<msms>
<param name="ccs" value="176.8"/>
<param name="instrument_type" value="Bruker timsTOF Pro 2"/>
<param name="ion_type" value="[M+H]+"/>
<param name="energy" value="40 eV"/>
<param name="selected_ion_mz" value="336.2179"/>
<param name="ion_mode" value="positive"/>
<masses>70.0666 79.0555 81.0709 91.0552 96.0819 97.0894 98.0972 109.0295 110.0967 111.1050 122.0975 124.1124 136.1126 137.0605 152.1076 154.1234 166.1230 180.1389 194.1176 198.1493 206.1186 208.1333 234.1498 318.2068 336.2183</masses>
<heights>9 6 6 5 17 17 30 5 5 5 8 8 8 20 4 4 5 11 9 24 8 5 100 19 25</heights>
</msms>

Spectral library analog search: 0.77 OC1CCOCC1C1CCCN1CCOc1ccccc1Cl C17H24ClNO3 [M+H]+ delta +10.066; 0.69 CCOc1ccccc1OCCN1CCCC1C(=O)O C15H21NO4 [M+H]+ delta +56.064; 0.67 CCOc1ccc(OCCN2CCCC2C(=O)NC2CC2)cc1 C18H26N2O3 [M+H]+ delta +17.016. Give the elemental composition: C19H29NO4. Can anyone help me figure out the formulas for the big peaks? 318.2068 C19H28NO3+, 234.1498 C14H20NO2+, 198.1493 C11H20NO2+, 180.1389 C11H18NO+, 137.0605 C8H9O2+, 98.0972 C6H12N+, 97.0894 C6H11N+, 96.0819 C6H10N+. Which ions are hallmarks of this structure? 70.0666 = pyrrolinium (proline/pyrrolidine immonium). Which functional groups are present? alcohol; tertiary amine; benzene ring; pyrrolidine. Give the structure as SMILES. O(CCN1CCCC1C1COCCC1O)c1ccccc1OCC.
